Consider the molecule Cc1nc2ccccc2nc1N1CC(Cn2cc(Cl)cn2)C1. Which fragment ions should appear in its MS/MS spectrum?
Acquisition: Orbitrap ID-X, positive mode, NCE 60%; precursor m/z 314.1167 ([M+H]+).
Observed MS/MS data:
212.1182 | 41 [C13H14N3+]
197.0946 | 4 [C12H11N3+]
185.1071 | 3
184.0867 | 2 [C11H10N3+]
183.0916 | 2 [C12H11N2+]
172.0867 | 81 [C10H10N3+]
159.0787 | 2 [C9H9N3+]
155.0367 | 9 [C7H8ClN2+]
145.0757 | 22 [C9H9N2+]
143.0600 | 100 [C9H7N2+]
130.0397 | 4
128.0258 | 2 [C6H7ClN+]
119.0601 | 4 [C7H7N2+]
115.0055 | 10 [C4H4ClN2+]
92.0491 | 3 [C6H6N+]
